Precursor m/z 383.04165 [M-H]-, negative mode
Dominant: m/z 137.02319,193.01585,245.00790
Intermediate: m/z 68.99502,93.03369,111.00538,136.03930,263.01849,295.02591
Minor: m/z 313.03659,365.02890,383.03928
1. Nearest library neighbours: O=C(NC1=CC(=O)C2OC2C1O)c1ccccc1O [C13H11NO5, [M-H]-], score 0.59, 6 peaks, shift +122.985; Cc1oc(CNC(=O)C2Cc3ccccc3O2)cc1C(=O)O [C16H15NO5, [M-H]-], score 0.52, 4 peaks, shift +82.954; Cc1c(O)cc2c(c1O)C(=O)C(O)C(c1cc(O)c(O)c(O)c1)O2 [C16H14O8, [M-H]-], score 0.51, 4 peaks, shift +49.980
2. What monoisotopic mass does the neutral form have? 384.0489
3. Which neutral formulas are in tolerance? C17H12ClF3N2O3 (+0.2 ppm), C10H20ClF2N2O5PS (+0.6 ppm), C13H13N4O8P (+4.8 ppm); 109 CHNOPSFCl formulas within 5 ppm
4. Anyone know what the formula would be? C17H12ClF3N2O3
5. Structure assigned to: [3-(4-chlorophenyl)-5-hydroxy-5-(trifluoromethyl)-4H-pyrazol-1-yl]-(2-hydroxyphenyl)methanone
6. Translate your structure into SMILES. O=C(c1ccccc1O)N1N=C(c2ccc(Cl)cc2)CC1(O)C(F)(F)F
7. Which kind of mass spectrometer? Orbitrap ID-X
8. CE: NCE 30%
